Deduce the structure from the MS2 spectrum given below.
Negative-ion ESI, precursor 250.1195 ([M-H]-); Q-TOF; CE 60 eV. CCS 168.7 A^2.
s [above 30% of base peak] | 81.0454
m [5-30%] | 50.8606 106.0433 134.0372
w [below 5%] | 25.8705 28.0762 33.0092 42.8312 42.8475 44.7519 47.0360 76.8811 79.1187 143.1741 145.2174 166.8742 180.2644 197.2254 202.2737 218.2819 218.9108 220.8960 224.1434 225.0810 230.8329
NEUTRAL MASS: 251.1270
PRECURSOR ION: C12H16N3O3-
FRAGMENTS: 134.0372 C6H4N3O-; 81.0454 C4H5N2-
FORMULA: C12H17N3O3
RDBE: 6
GROUPS: carboxylic acid; amide; piperidine; pyrazole
SMILES: Cc1c[nH]nc1C(=O)N1CCCCC1CC(=O)O
